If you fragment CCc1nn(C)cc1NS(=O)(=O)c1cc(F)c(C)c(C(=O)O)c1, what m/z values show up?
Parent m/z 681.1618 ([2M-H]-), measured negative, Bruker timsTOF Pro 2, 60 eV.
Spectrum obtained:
63.9624:7[O2S-] 124.0883:15[C6H10N3-] 173.0081:45[C7H6FO2S-] 188.0497:100[C6H10N3O2S-]
Ion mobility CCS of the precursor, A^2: 240.2
